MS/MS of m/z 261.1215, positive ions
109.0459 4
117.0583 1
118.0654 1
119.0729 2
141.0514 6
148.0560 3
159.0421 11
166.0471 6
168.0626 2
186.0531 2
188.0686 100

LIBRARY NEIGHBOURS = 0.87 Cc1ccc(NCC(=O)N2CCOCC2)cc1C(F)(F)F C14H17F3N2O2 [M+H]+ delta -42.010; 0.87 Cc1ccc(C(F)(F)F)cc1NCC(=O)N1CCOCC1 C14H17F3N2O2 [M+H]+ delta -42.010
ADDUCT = [M+H]+
FORMULA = C12H15F3N2O
FRAGMENTS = 188.0686 C9H9F3N+, 159.0421 C8H6F3+, 141.0514 C8H7F2+
SMILES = CCNC(=O)CNc1cccc(C(F)(F)F)c1C
INSTRUMENT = Bruker timsTOF Pro 2
COLLISION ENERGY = 40 eV
CCS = 157.3
